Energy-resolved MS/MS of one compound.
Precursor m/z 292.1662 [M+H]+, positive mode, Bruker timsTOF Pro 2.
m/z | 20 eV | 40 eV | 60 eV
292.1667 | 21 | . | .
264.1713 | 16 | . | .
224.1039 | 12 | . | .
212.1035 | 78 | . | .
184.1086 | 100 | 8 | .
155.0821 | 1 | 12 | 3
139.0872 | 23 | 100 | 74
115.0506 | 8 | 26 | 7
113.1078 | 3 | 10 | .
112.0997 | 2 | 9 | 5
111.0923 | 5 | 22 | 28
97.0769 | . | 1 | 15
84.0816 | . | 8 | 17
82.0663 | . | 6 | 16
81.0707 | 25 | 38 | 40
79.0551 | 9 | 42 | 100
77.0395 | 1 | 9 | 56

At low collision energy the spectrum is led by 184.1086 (C8H14N3O2+); at high energy, 79.0551 (C6H7+) takes over.
FRAGMENTS: 264.1713 C14H22N3O2+, 224.1039 C10H14N3O3+, 212.1035 C9H14N3O3+, 184.1086 C8H14N3O2+, 155.0821 C7H11N2O2+, 139.0872 C7H11N2O+, 115.0506 C4H7N2O2+, 113.1078 C6H13N2+
FORMULA: C15H21N3O3
SMILES: C1CN(C2CC2)C(=O)CN1C(=O)C(=O)N1CCC12CCC2
